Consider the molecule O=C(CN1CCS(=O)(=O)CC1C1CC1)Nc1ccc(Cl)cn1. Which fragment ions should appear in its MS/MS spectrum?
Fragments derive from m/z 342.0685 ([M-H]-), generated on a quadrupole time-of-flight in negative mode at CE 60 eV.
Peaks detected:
#Peak m/z, Relative
78.986, 8
127.007, 100
184.028, 7
Ion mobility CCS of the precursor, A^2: 179.1
